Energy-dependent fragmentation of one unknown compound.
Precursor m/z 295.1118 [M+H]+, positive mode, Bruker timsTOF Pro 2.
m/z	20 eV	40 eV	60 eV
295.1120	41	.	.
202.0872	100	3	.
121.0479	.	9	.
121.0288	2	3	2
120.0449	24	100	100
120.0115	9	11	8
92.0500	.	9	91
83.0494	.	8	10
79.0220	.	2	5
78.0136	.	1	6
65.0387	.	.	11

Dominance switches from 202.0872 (C12H12NO2+) to 120.0449 (C7H6NO+) across the collision energy range.
Question: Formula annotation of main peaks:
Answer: 202.0872 C12H12NO2+, 120.0449 C7H6NO+, 120.0115 C3H6NO2S+, 92.0500 C6H6N+, 65.0387 C5H5+
Question: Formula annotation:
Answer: C14H18N2O3S
Question: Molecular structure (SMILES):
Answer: N(C(=O)c1ccc(NC(=O)C2CC2C)cc1)=S(C)(C)=O
